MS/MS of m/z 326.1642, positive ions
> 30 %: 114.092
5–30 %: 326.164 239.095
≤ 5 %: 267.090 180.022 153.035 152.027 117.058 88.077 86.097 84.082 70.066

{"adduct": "[M+H]+", "neutral_mass": "325.1557", "candidate_formulas": "C16H24ClN3O2 (+3.7 ppm), C12H28N3O3PS (-6.1 ppm), C11H22ClF2N7 (-7.4 ppm), C17H19N5O2 (+9.4 ppm); 30 CHNOPSFCl formulas within 10 ppm", "formula": "C16H24ClN3O2", "neutral_losses": "C4H9NO (morpholine) to 239.095", "groups": "amide, tertiary amine, aniline nitrogen, benzene ring, morpholine, aryl chloride", "smiles": "CCN(C)C(=O)c1ccc(NCCN2CCOCC2)c(Cl)c1", "instrument": "Bruker timsTOF Pro 2", "collision_energy": "20/40/60 eV combined", "ccs": "177.1"}
